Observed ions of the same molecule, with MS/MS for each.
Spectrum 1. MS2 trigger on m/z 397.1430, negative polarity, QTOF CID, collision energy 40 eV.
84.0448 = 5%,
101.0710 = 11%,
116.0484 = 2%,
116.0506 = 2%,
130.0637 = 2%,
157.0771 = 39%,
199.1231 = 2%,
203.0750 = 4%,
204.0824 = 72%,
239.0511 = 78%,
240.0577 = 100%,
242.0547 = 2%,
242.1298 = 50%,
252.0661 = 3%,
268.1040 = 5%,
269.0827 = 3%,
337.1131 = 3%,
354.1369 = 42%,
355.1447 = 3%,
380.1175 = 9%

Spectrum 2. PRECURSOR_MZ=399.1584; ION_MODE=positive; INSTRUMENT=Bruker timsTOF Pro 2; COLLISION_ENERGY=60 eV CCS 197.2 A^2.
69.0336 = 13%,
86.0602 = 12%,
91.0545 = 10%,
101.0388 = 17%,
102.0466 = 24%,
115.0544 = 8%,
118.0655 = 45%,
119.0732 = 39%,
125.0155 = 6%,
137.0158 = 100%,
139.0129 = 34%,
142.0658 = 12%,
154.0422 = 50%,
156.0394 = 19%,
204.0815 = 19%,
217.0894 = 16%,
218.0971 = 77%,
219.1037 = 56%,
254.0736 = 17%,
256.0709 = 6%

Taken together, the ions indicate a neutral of 398.1503 from 397.1430 as [M-H]-, 398.1511 from 399.1584 as [M+H]+.
formula: C21H23ClN4O2
fragments: from the [M-H]- precursor, 354.1369 C20H21ClN3O-, 242.1298 C14H16N3O-, 240.0577 C15H11ClN-, 204.0824 C15H10N-, 157.0771 C10H9N2-
smiles: NC(=O)NCCCC(=O)NCC(c1ccccc1Cl)c1c[nH]c2ccccc12
